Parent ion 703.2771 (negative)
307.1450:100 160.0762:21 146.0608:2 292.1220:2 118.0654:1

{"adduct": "[2M-H]-", "formula": "C20H20N2O4", "smiles": "c12cc(C(=O)NC(C)(C(=O)O)c3ccccc3)ccc1NC(=O)CCC2", "instrument": "Bruker timsTOF Pro 2", "collision_energy": "60 eV", "ccs": "267.0"}
